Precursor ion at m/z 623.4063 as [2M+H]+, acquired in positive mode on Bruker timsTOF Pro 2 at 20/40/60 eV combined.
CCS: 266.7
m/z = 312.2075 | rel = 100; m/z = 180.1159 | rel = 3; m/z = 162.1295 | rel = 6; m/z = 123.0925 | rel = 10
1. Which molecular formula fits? C19H25N3O
2. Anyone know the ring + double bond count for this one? 9
3. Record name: 2-(3,5-dimethyl-1H-pyrazol-4-yl)-1-(3-ethyl-3-phenylazetidin-1-yl)propan-1-one
4. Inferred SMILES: CCC1(c2ccccc2)CN(C(=O)C(C)c2c(C)n[nH]c2C)C1
